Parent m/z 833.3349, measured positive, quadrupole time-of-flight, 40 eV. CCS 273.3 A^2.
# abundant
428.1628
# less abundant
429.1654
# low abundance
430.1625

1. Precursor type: [2M+Na]+
2. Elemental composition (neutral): C20H27N3O4S
3. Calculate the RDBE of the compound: 9
